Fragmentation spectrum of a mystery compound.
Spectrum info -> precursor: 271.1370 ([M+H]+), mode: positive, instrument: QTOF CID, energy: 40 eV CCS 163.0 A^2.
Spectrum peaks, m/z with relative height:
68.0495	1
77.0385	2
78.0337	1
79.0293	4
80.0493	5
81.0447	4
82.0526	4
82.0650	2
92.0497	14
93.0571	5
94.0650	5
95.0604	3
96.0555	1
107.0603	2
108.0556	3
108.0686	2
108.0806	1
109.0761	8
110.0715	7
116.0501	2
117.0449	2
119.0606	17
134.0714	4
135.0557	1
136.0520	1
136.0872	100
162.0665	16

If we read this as [M+H]+, the neutral should be 271.1370 - 1.0073 = 270.1297 Da.
10 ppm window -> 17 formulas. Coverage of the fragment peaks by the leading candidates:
C14H20ClFN2 -0.7 ppm, 86%
C12H16F2N4O +1.9 ppm, 100%
C10H21F2N2O2P -4.2 ppm, 67%
C15H15FN4 +6.1 ppm, 91%
C12H19FN4S -6.4 ppm, 91%
m/z 162.0665 is explained by C12H16F2N4O as C8H8N3O+; no subformula of C15H15FN4 matches it.
Formula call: C12H16F2N4O | +1.9 ppm | RDBE 6
Peak-by-peak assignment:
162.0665 C8H8N3O+, loss of C4H9F2N
136.0872 C7H10N3+, loss of C5H7F2NO
134.0714 C7H8N3+, loss of C5H9F2NO
119.0606 C7H7N2+, loss of C5H10F2N2O
81.0447 C4H5N2+, loss of C8H12F2N2O
79.0293 C4H3N2+, loss of C8H14F2N2O
Fragment-to-structure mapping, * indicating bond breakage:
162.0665 *C(=O)Nc1ccc(C2CC2)nn1
136.0872 *Nc1ccc(C2CC2)nn1
134.0714 *Nc1ccc(C2CC2)nn1
119.0606 *c1ccc(C2CC2)nn1
What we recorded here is 1-(6-cyclopropylpyridazin-3-yl)-3-(3,3-difluorobutan-2-yl)urea, with formula C12H16F2N4O and SMILES C1CC1c1ccc(NC(=O)NC(C)C(C)(F)F)nn1.
